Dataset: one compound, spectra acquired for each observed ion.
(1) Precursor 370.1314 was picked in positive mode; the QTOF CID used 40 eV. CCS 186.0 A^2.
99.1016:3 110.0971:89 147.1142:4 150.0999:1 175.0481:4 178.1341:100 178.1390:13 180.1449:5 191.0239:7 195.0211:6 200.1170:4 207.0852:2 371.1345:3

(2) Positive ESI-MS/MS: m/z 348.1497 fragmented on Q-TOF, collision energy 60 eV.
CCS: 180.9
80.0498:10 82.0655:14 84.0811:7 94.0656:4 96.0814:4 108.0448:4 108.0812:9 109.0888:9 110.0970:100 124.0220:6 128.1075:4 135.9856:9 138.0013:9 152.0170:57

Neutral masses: 347.1422 from 370.1314 as [M+Na]+; 347.1424 from 348.1497 as [M+H]+.
Formula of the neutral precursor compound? C16H21N5O2S. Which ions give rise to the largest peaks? from the [M+Na]+ precursor, 178.1341 C10H16N3+; 110.0971 C7H12N+. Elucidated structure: n1cccn1CC1CCCN1C(C)C(=O)Nc1sccc1C(N)=O. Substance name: 2-(2-{2-[(1H-pyrazol-1-yl)methyl]pyrrolidin-1-yl}propanamido)thiophene-3-carboxamide.
